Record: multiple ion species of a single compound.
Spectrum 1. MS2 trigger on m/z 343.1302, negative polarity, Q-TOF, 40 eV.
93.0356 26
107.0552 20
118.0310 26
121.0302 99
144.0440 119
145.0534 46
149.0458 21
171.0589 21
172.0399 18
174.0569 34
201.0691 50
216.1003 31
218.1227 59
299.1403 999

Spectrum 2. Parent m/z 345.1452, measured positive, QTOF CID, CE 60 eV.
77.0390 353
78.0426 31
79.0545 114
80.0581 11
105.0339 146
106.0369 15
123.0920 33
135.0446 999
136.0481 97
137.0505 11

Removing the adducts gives 344.1375 from 343.1302 as [M-H]-, 344.1379 from 345.1452 as [M+H]+.
Question: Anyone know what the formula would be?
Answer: C18H20N2O5
Question: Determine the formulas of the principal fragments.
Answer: from the [M-H]- precursor, 299.1403 C17H19N2O3-, 218.1227 C13H16NO2-, 174.0569 C10H8NO2-, 145.0534 C9H7NO-, 121.0302 C7H5O2-
Question: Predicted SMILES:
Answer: O=C(O)c1coc(CN(Cc2ccc3c(c2)OCO3)C2CCCC2)n1
